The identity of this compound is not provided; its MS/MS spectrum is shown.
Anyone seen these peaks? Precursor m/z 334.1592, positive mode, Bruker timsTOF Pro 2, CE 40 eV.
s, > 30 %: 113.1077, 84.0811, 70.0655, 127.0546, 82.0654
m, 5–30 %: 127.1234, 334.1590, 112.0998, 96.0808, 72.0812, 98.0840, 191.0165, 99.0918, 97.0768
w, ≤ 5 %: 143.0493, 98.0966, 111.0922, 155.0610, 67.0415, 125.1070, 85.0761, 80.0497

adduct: [M+H]+
formula: C17H23N3O2S
groups: tertiary amine, sulfonamide, benzene ring, piperazine
smiles: CN1CCN(C)C(CNS(=O)(=O)c2cccc3ccccc23)C1
